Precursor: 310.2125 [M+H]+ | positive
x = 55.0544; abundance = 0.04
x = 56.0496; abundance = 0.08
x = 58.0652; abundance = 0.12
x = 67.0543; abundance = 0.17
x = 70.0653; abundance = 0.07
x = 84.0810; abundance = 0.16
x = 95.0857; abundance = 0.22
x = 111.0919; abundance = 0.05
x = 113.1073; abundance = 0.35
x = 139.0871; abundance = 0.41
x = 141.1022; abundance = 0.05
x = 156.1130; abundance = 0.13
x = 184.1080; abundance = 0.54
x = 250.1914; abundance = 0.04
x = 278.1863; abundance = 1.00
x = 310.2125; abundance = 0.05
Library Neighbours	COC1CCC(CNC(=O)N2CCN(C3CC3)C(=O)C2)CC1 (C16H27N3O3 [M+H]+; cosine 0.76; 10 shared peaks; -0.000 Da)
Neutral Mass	309.2052
Candidate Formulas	C16H27N3O3 (-0.1 ppm), C14H29F2N3S (+0.6 ppm), C9H27N9OS (-2.3 ppm); 7 CHNOPSFCl formulas within 5 ppm
Formula	C16H27N3O3
Fragments	278.1863 C15H24N3O2+; 184.1080 C8H14N3O2+; 139.0871 C7H11N2O+; 113.1073 C6H13N2+; 95.0857 C7H11+
Neutral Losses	CH4O (methanol) to 278.1863
Smiles	COC1(CNC(=O)N2CCN(C3CC3)C(=O)C2)CCCCC1
Instrument	Orbitrap ID-X
Collision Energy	NCE 15/20/60 merged
